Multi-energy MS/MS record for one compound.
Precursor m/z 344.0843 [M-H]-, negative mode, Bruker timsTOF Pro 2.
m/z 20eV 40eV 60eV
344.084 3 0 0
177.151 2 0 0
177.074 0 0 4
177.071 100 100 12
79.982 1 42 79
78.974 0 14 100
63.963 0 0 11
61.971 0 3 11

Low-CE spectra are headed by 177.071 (C6H13N2O2S-); high-CE spectra are headed by 78.974 (HNO2S-).
1. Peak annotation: 177.071 C6H13N2O2S-, 79.982 H2NO2S-, 78.974 HNO2S-, 63.963 O2S-, 61.971 NOS-
2. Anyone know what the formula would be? C14H20ClN3O3S
3. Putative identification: N-[(3-chlorophenyl)methyl]-4-(sulfamoylmethyl)piperidine-1-carboxamide
4. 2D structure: NS(=O)(=O)CC1CCN(C(=O)NCc2cccc(Cl)c2)CC1
